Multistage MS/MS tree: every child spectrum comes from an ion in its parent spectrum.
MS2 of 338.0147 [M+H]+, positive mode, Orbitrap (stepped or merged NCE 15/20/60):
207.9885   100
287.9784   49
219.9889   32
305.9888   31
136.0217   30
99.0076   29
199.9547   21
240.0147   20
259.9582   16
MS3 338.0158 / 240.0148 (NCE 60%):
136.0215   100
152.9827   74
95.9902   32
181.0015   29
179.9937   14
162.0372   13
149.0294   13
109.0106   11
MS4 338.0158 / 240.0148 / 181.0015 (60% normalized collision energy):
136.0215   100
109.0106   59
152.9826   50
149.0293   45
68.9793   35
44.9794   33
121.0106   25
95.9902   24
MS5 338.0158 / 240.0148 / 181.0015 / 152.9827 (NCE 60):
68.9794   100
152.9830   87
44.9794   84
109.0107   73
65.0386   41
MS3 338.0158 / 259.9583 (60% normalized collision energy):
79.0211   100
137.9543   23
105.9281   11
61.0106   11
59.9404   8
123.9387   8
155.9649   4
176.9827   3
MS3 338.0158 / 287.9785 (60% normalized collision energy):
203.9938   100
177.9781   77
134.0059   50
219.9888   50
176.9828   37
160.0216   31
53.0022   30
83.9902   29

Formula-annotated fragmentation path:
C14H12NO5S2+, minus C4H2O3 gives C10H10NO2S2+, minus C2H3O2 gives C8H7NS2+, minus CH2N gives C7H5S2+
C14H12NO5S2+, minus C2H8NO2 gives C12H4O3S2+
C14H12NO5S2+, minus CH6O2 gives C13H6NO3S2+
Question: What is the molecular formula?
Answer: C14H11NO5S2
Question: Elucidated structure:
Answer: COC(=O)c1sc(-c2cccs2)cc1NC(=O)C=CC(=O)O
